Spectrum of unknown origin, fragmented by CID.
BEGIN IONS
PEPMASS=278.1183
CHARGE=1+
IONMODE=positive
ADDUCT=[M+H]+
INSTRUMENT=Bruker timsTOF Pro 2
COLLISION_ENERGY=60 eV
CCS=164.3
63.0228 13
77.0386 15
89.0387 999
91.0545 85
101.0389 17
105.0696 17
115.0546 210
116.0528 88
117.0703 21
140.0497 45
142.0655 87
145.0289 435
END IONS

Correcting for [M+H]+, the parent compound comes out at 278.1183 - 1.0073 = 277.1110 Da.
Entry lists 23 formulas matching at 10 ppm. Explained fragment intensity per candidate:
C15H16FNO3 -1.4 ppm, 95%
C6H18F2N5O3P -1.8 ppm, 90%
C18H15NO2 +2.7 ppm, 95%
C8H13F2N7O2 +4.1 ppm, 94%
C15H19NO2S -9.5 ppm, 95%
Fragment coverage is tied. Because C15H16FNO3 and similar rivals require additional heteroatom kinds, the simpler C18H15NO2 is chosen (+2.7 ppm; RDBE 12).
Product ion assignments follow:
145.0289 C9H5O2+, loss of C9H11N
142.0655 C10H8N+, loss of C8H8O2
115.0546 C9H7+, loss of C9H9NO2
91.0545 C7H7+, loss of C11H9NO2; benzyl/tropylium
89.0387 C7H5+, loss of C11H11NO2
Record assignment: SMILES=O=C(c1cc2ccccc2o1)N1CCc2ccccc2C1; formula=C18H15NO2
